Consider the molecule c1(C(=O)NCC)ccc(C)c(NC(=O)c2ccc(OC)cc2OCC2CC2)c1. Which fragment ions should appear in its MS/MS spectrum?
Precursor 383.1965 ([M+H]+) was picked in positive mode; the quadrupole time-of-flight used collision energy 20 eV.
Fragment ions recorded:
mz_array = [383.1980, 338.1399, 329.1501, 312.1598, 284.0921, 233.1658, 205.0915, 179.1183, 151.0393, 134.0608]
intensity_array = [0.12, 0.07, 1.00, 0.02, 0.56, 0.10, 0.06, 0.15, 0.20, 0.03]
CCS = 200.0
